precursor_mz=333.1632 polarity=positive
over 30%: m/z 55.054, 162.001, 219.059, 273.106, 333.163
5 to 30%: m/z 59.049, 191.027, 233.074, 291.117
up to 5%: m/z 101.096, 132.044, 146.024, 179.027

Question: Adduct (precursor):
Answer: [M+H]+
Question: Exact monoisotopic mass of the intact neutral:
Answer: 332.1558
Question: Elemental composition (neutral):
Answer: C18H24N2O2S
Question: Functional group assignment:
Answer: thioether; benzene ring; pyrimidine
Question: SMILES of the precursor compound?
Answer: CC(C)OCCCn1c(SCC2CC2)nc2ccccc2c1=O
Question: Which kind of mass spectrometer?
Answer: Orbitrap ID-X
Question: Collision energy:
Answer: NCE 20/30/60 merged
